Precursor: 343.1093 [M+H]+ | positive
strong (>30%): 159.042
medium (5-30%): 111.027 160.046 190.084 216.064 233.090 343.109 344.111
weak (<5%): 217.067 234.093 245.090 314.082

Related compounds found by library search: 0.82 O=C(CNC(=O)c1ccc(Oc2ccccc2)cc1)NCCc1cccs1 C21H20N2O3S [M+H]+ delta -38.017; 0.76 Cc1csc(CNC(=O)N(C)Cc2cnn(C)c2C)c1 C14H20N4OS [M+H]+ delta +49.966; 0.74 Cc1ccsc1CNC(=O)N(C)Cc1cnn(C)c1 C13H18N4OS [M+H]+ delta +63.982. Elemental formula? C16H17F3N2OS. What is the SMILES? CN(Cc1ccc(C(F)(F)F)cc1)C(=O)NCCc1cccs1. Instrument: Bruker timsTOF Pro 2. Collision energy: 20 eV. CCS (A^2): 173.1.
